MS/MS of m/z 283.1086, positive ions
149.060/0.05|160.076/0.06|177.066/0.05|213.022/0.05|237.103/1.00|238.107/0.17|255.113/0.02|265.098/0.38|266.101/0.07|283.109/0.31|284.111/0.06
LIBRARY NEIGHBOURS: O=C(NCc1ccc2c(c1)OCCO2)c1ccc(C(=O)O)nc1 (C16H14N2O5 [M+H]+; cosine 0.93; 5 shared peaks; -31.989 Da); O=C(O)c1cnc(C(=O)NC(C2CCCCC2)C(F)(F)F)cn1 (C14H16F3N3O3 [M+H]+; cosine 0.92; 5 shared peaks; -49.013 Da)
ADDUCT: [M+H]+
NEUTRAL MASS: 282.1004
CANDIDATE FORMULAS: C16H14N2O3 (+3.1 ppm), C14H16F2N2S (+3.9 ppm), C8H19ClN6OS (-5.8 ppm), C11H23ClN2S2 (+7.8 ppm); 32 CHNOPSFCl formulas within 10 ppm
FORMULA: C16H14N2O3
PRECURSOR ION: C16H15N2O3+
FRAGMENTS: 265.098 C16H13N2O2+; 237.103 C15H13N2O+; 177.066 C9H9N2O2+; 160.076 C10H10NO+
NEUTRAL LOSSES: H2O (water) to 265.098, CH2O2 (formic acid (or H2O + CO)) to 237.103
SMILES: Cc1cccc2c1N(C(=O)c1ccc(C(=O)O)nc1)CC2
INSTRUMENT: Bruker timsTOF Pro 2
COLLISION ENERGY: 20 eV
CCS: 166.1
